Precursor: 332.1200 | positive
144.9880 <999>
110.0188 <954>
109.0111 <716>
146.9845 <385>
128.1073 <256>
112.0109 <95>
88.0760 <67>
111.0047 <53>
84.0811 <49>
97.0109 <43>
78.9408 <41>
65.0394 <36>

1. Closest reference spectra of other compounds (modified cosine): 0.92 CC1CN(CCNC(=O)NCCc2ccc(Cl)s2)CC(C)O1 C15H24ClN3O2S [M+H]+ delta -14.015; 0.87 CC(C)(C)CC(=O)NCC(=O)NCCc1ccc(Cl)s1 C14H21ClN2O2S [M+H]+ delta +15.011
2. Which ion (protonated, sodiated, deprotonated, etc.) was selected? [M+H]+
3. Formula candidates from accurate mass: C14H22ClN3O2S (+1.8 ppm), C18H19FNO2P (-3.1 ppm), C11H21Cl2F2N5 (-4.5 ppm), C11H20ClF2N3O4 (+5.1 ppm), C11H17F4N3O4 (-8.4 ppm); 60 CHNOPSFCl formulas within 10 ppm
4. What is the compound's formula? C14H22ClN3O2S
5. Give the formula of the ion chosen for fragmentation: C14H23ClN3O2S+
6. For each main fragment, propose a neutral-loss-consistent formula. 144.9880 C6H6ClS+, 110.0188 C6H6S+, 109.0111 C6H5S+
7. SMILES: CC(CNC(=O)NCCc1ccc(Cl)s1)N1CCOCC1
8. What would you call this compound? 3-[2-(5-chlorothiophen-2-yl)ethyl]-1-[2-(morpholin-4-yl)propyl]urea
9. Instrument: Bruker timsTOF Pro 2
10. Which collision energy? 60 eV
11. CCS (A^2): 168.9
